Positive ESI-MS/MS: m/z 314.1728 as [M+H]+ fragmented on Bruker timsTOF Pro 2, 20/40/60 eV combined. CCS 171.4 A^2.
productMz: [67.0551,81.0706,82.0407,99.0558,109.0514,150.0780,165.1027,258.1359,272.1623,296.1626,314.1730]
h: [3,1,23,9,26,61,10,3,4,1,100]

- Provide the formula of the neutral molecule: C15H19N7O
- Structure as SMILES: n1nc(CC2CCC(Nc3nccn4c(C)nnc34)C2)oc1C
